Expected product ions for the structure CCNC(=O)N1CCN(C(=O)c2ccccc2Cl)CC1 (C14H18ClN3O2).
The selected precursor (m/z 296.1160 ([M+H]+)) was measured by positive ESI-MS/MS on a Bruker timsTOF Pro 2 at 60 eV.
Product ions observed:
[{74.015, 8} (C6H2+);{75.023, 16} (C6H3+);{111.000, 100} (C6H4Cl+);{138.995, 35} (C7H4ClO+);{141.000, 3}]
